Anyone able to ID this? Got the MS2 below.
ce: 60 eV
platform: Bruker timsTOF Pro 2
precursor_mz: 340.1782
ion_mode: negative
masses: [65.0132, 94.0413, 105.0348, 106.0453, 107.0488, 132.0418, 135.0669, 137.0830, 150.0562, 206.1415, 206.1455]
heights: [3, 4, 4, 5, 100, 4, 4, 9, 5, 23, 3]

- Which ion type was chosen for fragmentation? [M-H]-
- Elemental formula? C18H23N5O2
- SMILES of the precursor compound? Cc1ccc(C(=O)N2CCC(N(C)Cc3nccc(N)n3)C2)c(O)c1
